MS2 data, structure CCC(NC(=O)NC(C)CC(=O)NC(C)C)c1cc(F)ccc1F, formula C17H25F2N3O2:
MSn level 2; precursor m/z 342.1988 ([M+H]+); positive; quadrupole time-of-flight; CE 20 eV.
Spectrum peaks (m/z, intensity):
<p m="145.134" h="100"/> = C7H17N2O+
<p m="171.113" h="46"/> = C8H15N2O2+
<p m="102.092" h="16"/> = C5H12NO+
<p m="172.094" h="12"/> = C9H12F2N+
<p m="155.067" h="11"/> = C9H9F2+
<p m="283.126" h="9"/> = C14H17F2N2O2+
<p m="128.107" h="5"/> = C7H14NO+
<p m="129.066" h="4"/> = C5H9N2O2+
<p m="127.036" h="2"/> = C7H5F2+
<p m="86.060" h="2"/> = C4H8NO+
